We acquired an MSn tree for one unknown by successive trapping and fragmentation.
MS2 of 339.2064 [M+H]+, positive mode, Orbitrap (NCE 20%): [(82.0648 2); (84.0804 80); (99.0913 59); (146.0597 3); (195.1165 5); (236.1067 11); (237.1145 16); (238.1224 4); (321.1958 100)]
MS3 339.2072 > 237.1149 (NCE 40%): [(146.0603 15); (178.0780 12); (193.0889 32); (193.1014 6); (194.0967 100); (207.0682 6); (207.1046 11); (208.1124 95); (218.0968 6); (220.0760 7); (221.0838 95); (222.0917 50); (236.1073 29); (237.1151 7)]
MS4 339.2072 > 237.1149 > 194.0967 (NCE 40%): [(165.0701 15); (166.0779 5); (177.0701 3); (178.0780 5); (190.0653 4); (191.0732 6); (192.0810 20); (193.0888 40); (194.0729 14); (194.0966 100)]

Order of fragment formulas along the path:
C21H27N2O2+ -(C5H12NO)-> C16H15NO+ -(C2H3O)-> C14H12N+
formula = C21H26N2O2
class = Benzenoids > Benzene and substituted derivatives > Diphenylmethanes
smiles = Cc1cccc(C(O)(C(=O)NN2CCCCC2)c2cccc(C)c2)c1
name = 2-hydroxy-2,2-bis(3-methylphenyl)-N-(1-piperidinyl)acetamide
